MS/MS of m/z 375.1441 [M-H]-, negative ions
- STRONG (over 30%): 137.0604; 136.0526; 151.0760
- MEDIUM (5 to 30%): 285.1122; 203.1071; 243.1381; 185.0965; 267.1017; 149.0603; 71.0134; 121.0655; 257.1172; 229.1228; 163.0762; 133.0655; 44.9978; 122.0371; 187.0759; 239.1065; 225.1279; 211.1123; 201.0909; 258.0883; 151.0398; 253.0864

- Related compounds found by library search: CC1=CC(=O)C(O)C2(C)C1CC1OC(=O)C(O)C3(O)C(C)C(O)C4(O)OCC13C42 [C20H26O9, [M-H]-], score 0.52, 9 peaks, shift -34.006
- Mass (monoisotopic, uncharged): 376.1522
- Empirical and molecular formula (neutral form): C20H24O7
- Identify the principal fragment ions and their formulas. 285.1122 C17H17O4-; 267.1017 C17H15O3-; 243.1381 C16H19O2-; 203.1071 C13H15O2-; 185.0965 C13H13O-; 151.0760 C9H11O2-; 137.0604 C8H9O2-; 136.0526 C8H8O2-
- Natural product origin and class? Terpenoids > Triterpenoids > Quassinoids
- Proper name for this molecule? Ailanthone
- Deduced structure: C=C1C(O)C2(O)OCC34C(CC5C(C)=CC(=O)C(O)C5(C)C23)OC(=O)CC14
- Source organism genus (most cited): Ailanthus
- Which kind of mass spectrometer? Orbitrap ID-X
- Which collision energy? NCE 60%
